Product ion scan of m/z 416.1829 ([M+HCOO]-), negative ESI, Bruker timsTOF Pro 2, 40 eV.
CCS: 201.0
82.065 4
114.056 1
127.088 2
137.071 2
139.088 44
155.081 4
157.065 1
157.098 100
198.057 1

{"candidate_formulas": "C20H25N3O4 (+0.5 ppm), C13H31ClN5O3P (-1.6 ppm), C12H29N5O6S (+2.3 ppm), C17H32ClF2NOS (-3.8 ppm); 59 CHNOPSFCl formulas within 10 ppm", "formula": "C20H25N3O4", "precursor_ion": "C21H26N3O6-", "fragments": "157.098 C7H13N2O2-, 155.081 C7H11N2O2-, 139.088 C7H11N2O-, 82.065 C5H8N-", "groups": "amide, alcohol, methoxy, urea, benzene ring, pyrrolidine", "smiles": "CNC(=O)CC1CN(C(=O)NCc2cc(OC)c3ccccc3c2)CC1O"}
